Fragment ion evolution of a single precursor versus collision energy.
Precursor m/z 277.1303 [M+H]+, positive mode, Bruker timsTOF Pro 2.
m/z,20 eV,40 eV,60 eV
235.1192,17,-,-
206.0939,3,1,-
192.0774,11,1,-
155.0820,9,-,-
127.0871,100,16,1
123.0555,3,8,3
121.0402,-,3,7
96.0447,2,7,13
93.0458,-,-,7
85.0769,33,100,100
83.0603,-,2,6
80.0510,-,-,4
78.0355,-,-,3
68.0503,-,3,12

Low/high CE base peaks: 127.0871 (C6H11N2O+) / 85.0769 (C4H9N2+).
Q: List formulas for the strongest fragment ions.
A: 235.1192 C11H15N4O2+; 192.0774 C9H10N3O2+; 127.0871 C6H11N2O+; 96.0447 C5H6NO+; 85.0769 C4H9N2+; 68.0503 C4H6N+
Q: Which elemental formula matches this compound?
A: C13H16N4O3
Q: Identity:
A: 1-{3-amino-3-[3-(5-methylfuran-2-yl)-1,2,4-oxadiazol-5-yl]pyrrolidin-1-yl}ethan-1-one
Q: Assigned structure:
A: CC(=O)N1CCC(N)(c2nc(-c3ccc(C)o3)no2)C1
